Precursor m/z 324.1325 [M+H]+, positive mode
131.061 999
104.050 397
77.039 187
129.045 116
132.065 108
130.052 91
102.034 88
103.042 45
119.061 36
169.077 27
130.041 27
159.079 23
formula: C16H16F3N3O
fragments: 131.061 C8H7N2+, 130.052 C8H6N2+, 129.045 C8H5N2+, 77.039 C6H5+
diagnostic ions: 77.039 = phenyl
groups: amide; benzene ring; trifluoromethyl
smiles: CC(C1CC1)N(CC(F)(F)F)C(=O)c1cnc2ccccc2n1
instrument: Bruker timsTOF Pro 2
collision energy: 60 eV
ccs: 170.3
